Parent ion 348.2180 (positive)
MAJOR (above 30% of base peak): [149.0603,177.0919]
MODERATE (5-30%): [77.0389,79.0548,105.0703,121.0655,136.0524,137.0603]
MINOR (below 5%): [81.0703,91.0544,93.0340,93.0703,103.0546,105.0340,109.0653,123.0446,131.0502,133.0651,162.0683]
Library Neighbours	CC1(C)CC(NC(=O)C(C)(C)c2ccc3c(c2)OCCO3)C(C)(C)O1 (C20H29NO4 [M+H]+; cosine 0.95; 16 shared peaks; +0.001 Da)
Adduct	[M+H]+
Neutral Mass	347.2097
Candidate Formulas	C20H29NO4 (+3.1 ppm), C10H28ClF2N9 (-4.9 ppm), C21H30FNS (+7.0 ppm), C15H27F2N5O2 (-7.4 ppm); 21 CHNOPSFCl formulas within 10 ppm
Formula	C20H29NO4
Smiles	CCOC1CC(CCNC(=O)C(C)(C)c2ccc3c(c2)OCCO3)C1
Instrument	Bruker timsTOF Pro 2
Collision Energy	60 eV
Ccs	186.3
